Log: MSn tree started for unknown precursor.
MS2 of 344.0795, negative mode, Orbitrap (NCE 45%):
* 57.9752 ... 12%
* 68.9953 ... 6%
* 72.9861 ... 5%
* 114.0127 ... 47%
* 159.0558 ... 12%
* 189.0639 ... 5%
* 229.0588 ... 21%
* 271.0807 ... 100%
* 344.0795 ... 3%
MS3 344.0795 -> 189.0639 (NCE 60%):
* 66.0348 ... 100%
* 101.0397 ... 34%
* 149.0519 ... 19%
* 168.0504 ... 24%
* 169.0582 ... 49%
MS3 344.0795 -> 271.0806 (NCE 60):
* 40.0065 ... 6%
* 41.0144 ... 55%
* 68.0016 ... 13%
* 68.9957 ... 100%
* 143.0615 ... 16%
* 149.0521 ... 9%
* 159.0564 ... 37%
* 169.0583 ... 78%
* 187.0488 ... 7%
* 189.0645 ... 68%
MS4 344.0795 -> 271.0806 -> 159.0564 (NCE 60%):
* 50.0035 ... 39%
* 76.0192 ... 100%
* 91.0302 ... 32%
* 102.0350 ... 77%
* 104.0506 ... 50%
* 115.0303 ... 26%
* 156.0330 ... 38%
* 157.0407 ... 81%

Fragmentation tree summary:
C13H13F3N5OS- -(C5H5N3OS)-> C8H8F3N2-
Which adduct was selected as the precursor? [M-H]-. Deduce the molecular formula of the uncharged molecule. C13H14F3N5OS. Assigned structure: Cc1nnc(NC(=O)Cn2nc(C(F)(F)F)c3c2CCCC3)s1. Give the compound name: N-(5-methyl-1,3,4-thiadiazol-2-yl)-2-[3-(trifluoromethyl)-4,5,6,7-tetrahydro-1H-indazol-1-yl]acetamide.
